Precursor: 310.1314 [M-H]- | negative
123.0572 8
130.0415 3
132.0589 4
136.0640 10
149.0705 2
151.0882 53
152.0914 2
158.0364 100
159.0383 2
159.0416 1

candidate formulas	C16H17N5O2 (+1.5 ppm), C15H22ClN3O2 (-4.4 ppm), C13H23F2NO3S (+6.4 ppm), C14H16F3N5 (+9.3 ppm); 27 CHNOPSFCl formulas within 10 ppm
formula	C16H17N5O2
precursor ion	C16H16N5O2-
smiles	c1n[nH]c2ccc(NC(=O)c3c(CC)c(CC)n[nH]c3=O)cc12
instrument	Bruker timsTOF Pro 2
collision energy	40 eV
ccs	178.7
